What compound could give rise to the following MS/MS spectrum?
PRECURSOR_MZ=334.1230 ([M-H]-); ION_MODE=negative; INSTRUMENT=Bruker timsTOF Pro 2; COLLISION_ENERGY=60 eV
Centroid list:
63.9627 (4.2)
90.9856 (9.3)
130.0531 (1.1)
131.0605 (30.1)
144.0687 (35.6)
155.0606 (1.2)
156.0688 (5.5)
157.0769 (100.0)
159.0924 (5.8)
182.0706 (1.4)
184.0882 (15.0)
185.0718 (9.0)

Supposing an [M-H]- ion, M works out to 334.1230 + 1.0073 = 335.1303 Da.
Mass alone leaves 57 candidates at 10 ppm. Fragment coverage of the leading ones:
C16H21N3O3S -0.3 ppm, 100%
C10H22N7O2PS +2.8 ppm, 100%
C9H18FN9O2S +4.3 ppm, 100%
Parsimony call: C16H21N3O3S (-0.3 ppm, RDBE 8) beats C10H22N7O2PS, which covers the fragments equally but needs more heteroatom kinds.
Peak-by-peak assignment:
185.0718 C11H9N2O-, loss of C5H11NO2S
184.0882 C11H10N3-, loss of C5H10O3S
159.0924 C10H11N2-, loss of C6H9NO3S
157.0769 C10H9N2-, loss of C6H11NO3S
131.0605 C8H7N2-, loss of C8H13NO3S
90.9856 C2H3O2S-, loss of C14H17N3O
63.9627 O2S-, loss of C16H20N3O
Give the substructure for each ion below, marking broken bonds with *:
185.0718 *C(=O)CCc1nc2c(C)cccc2[nH]1
159.0924 *CCc1nc2c(C)cccc2[nH]1
157.0769 *CCc1nc2c(C)cccc2[nH]1
131.0605 *c1nc2c(C)cccc2[nH]1
Matched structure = N-[(1,1-dioxo-1lambda6-thiolan-2-yl)methyl]-3-(4-methyl-1H-1,3-benzodiazol-2-yl)propanamide, C16H21N3O3S, Cc1cccc2[nH]c(CCC(=O)NCC3CCCS3(=O)=O)nc12
